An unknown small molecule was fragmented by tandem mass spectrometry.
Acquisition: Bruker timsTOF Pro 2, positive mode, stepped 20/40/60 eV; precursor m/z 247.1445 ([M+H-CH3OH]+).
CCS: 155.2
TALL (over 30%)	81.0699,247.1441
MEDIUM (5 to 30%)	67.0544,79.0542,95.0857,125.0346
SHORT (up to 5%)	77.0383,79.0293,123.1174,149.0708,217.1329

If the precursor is [M+H-CH3OH]+, then M = 247.1445 + 31.0189 = 278.1634 Da.
Considering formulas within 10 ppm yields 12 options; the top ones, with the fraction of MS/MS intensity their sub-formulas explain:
C8H22N8OS -1.0 ppm, 78%
C15H22N2O3 +1.4 ppm, 95%
C9H23N6O2P +5.1 ppm, 82%
C8H19FN8O2 +7.0 ppm, 84%
Record: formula C15H22N2O3; mass accuracy +1.4 ppm; RDBE 6; chosen by fragment support.
Going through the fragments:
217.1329 C13H17N2O+, loss of formaldehyde (CH2O)
149.0708 C8H9N2O+, loss of C6H10O
125.0346 C5H5N2O2+, loss of C9H14
123.1174 C9H15+, loss of C5H4N2O2
95.0857 C7H11+, loss of C7H8N2O2
81.0699 C6H9+, loss of C8H10N2O2
79.0542 C6H7+, loss of C8H12N2O2
77.0383 C6H5+, loss of C8H14N2O2
67.0544 C5H7+, loss of C9H12N2O2
Fragment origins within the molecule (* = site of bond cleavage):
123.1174 *CCCC(*)C1CCCC1
95.0857 *CC(*)C1CCCC1
81.0699 *C(*)C1CCCC1
79.0542 *C(*)C1CCCC1
Spectrum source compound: COCc1nocc1C(=O)N1CCCC1C1CCCC1, C15H22N2O3.
